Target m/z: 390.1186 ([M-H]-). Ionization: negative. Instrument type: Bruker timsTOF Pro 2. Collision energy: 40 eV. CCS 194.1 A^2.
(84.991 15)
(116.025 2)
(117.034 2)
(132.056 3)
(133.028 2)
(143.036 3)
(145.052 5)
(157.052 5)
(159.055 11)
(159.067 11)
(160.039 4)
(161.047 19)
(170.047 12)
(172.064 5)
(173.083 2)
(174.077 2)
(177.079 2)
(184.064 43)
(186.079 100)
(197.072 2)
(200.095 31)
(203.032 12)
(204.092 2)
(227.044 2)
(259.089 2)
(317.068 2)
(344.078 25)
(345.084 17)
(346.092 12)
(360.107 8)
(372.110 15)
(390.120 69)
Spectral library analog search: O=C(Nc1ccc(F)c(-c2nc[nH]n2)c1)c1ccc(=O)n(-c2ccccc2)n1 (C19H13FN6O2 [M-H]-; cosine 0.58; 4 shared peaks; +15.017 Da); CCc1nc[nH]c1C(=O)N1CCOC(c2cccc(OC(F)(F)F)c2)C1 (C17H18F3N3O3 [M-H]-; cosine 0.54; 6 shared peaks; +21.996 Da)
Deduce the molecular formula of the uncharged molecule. C18H16F3N5O2
Which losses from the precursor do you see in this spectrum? H2O (water) to 372.110
Give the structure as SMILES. c1cc(N)nc2ncnc(N3CCOC(c4cccc(OC(F)(F)F)c4)C3)c12
